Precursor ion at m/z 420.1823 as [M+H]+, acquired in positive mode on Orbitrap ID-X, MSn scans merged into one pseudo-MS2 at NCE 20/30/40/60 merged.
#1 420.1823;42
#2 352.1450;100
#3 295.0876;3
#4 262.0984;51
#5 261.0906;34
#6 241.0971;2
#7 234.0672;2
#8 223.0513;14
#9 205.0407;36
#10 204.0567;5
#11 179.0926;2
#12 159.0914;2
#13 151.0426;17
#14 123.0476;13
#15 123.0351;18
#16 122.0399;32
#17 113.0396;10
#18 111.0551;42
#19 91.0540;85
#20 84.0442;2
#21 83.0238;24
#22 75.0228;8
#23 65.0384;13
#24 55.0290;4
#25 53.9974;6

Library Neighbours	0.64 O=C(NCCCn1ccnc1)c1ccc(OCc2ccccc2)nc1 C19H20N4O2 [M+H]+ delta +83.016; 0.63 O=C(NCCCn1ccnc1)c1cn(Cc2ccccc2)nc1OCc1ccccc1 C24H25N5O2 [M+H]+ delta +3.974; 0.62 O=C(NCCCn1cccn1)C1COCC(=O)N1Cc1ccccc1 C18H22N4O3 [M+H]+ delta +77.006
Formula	C23H22FN5O2
Smiles	n1(CCCNC(=O)c2nn(-c3ccc(F)cc3)cc2OCc2ccccc2)ccnc1
